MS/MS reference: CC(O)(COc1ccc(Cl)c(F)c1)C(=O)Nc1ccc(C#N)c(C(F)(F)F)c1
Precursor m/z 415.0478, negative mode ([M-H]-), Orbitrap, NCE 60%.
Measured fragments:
# Major (>30%)
144.9858
# Moderate (5-30%)
185.0328
# Minor (<5%)
57.0341 / 170.0220
